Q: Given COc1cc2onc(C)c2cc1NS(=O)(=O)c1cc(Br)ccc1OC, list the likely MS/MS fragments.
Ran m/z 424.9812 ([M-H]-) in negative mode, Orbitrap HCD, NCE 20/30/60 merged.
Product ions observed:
MZ:78.918, y:1.00, id:Br-;
MZ:96.929, y:0.03;
MZ:184.960, y:0.15, id:C7H6BrO-;
MZ:248.922, y:0.47, id:C7H6BrO3S-;
MZ:409.956, y:0.67, id:C15H11BrN2O5S-;
MZ:424.979, y:0.38, id:C16H14BrN2O5S-
